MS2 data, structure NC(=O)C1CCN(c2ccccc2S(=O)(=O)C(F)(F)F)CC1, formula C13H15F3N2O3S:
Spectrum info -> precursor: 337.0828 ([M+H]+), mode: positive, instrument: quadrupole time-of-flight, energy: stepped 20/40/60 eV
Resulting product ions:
104.0505	16
105.0579	11
120.0813	8	C8H10N+
144.0814	12
156.0817	7
158.0974	26
159.1047	23	C11H13N+
186.0921	34
238.0148	18	C8H7F3NO2S+
292.0618	10	C12H13F3NO2S+
320.0571	100	C13H13F3NO3S+
337.0837	50	C13H16F3N2O3S+
